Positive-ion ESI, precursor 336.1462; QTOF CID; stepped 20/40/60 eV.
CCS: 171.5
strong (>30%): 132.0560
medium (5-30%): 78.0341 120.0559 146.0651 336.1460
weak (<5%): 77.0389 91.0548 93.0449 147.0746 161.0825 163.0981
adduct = [M+H]+
formula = C18H17N5O2
smiles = C(C)(Oc1ccccc1C#N)C(=O)N(C)Cc1nnc2ccccn12
